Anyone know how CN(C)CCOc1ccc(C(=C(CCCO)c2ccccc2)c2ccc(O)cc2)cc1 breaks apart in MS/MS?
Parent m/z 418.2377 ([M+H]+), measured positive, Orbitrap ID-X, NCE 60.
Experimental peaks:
72.0805 100 C4H10N+
70.0649 9 C4H8N+
58.0650 2 C3H8N+
57.0571 3 C3H7N+
56.0494 2 C3H6N+
44.0494 12 C2H6N+
42.0338 2 C2H4N+
